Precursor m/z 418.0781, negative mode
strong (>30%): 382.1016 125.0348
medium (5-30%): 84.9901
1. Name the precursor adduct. [M+Cl]-
2. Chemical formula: C17H16F3N3O4
3. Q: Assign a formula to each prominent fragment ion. 382.1016 C17H15F3N3O4-, 84.9901 CF3O-
4. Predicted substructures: ester; amide; methoxy; benzene ring; pyrazole; trifluoromethyl
5. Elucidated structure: COC(=O)c1cnn(CC(=O)NC2(c3ccc(OC(F)(F)F)cc3)CC2)c1
6. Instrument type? Orbitrap ID-X
7. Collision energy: merged NCE 15/20/60
